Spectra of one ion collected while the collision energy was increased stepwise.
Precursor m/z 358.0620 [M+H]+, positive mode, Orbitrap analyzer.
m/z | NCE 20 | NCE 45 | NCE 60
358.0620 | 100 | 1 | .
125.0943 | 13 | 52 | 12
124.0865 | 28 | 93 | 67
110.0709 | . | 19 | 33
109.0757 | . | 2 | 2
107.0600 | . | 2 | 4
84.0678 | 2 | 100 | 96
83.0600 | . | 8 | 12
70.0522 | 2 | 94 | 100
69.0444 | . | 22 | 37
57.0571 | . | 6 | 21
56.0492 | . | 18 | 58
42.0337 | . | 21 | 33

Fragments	125.0943 C6H11N3+, 124.0865 C6H10N3+, 110.0709 C5H8N3+, 83.0600 C4H7N2+
Formula	C14H16ClN3O4S
Smiles	CCc1nn(C)cc1NS(=O)(=O)c1cc2c(cc1Cl)OCCO2
